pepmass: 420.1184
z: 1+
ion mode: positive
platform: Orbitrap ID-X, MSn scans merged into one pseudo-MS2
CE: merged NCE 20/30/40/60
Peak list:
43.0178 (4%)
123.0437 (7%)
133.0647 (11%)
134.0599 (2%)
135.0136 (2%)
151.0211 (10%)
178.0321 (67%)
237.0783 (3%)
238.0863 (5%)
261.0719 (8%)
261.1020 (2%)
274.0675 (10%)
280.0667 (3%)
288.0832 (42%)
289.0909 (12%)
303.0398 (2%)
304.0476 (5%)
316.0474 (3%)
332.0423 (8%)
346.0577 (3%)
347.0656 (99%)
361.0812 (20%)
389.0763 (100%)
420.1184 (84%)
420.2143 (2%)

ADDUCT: [M+H]+
FORMULA: C20H19F2N3O3S
SMILES: CNC(=O)CSc1ncc(-c2ccc(OC)cc2)n1-c1ccc(OC(F)F)cc1
